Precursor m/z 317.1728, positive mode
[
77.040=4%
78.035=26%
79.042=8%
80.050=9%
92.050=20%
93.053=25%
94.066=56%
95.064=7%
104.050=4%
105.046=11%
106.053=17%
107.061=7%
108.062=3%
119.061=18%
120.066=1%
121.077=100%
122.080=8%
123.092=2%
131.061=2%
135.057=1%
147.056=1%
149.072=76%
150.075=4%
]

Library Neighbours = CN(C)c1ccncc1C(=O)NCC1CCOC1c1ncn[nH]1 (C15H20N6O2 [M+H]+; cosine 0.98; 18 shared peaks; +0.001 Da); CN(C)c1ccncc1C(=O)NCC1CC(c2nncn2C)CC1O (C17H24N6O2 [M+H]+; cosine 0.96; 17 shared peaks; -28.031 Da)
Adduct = [M+H]+
Formula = C15H20N6O2
Fragments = 149.072 C8H9N2O+; 121.077 C7H9N2+; 119.061 C7H7N2+; 92.050 C6H6N+; 78.035 C5H4N+
Rdbe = 9
Smiles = c1cncc(C(=O)NCC2CCC(c3ncn[nH]3)O2)c1N(C)C
Instrument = Bruker timsTOF Pro 2
Collision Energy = 60 eV
Ccs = 173.6
